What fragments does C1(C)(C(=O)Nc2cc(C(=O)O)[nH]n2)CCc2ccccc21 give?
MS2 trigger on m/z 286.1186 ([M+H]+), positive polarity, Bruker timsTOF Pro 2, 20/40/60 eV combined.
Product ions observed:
| m/z | Intensity |
| --- | --- |
| 91.0550 | 0.27 |
| 110.0355 | 0.05 |
| 115.0550 | 0.03 |
| 116.0628 | 0.06 |
| 129.0705 | 0.04 |
| 131.0860 | 0.85 |
| 268.1083 | 1.00 |
| 286.1188 | 0.26 |
